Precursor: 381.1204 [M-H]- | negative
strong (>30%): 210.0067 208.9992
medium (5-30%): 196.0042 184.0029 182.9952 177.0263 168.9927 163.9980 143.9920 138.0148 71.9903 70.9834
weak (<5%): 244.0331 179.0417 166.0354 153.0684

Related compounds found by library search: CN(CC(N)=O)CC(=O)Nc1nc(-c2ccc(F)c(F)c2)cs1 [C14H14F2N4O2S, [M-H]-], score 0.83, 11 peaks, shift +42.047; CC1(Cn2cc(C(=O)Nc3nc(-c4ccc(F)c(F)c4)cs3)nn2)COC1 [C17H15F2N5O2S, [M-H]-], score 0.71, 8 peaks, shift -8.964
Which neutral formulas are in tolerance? C17H20F2N4O2S (+0.5 ppm), C19H18F4N2O2 (-7.2 ppm), C13H21F6N2O2P (+8.4 ppm); 135 CHNOPSFCl formulas within 10 ppm
So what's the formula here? C17H20F2N4O2S
Which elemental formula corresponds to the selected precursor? C17H19F2N4O2S-
Any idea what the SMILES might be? s1cc(-c2ccc(F)c(F)c2)nc1NC(=O)CN(C)CC(=O)NC(C)C
Instrument: Bruker timsTOF Pro 2
Energy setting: 60 eV
CCS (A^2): 187.7
